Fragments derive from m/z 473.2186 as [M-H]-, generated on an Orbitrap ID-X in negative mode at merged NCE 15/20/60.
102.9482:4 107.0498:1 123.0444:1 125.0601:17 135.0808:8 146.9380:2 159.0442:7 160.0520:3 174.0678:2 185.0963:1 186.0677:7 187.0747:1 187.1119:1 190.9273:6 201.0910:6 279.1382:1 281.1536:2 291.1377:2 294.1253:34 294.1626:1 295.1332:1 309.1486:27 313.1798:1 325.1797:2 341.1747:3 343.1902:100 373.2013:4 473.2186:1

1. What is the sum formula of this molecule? C26H34O8
2. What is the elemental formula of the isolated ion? C26H33O8-
3. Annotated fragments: 343.1902 C21H27O4-, 309.1486 C20H21O3-, 294.1253 C19H18O3-, 135.0808 C9H11O-, 125.0601 C7H9O2-
4. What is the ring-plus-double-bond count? 10
5. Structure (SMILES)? CC1CC2C(C(O)CC3(C)C2CCC3(O)C(=O)COC(=O)CCC(=O)O)C2(C)C=CC(=O)C=C12
6. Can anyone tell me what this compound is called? Methylprednisolone hemisuccinate
